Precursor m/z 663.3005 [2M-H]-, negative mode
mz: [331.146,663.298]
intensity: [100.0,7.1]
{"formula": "C18H21FN2O3", "fragments": "331.146 C18H20FN2O3-", "instrument": "Bruker timsTOF Pro 2", "collision_energy": "20 eV", "ccs": "244.9"}
